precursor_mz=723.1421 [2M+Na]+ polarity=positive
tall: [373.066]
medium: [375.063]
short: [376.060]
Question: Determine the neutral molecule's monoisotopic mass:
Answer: 350.0759
Question: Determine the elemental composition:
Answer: C16H18N2O3S2
Question: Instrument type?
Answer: Bruker timsTOF Pro 2
Question: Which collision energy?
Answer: 20 eV
Question: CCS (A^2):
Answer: 252.2
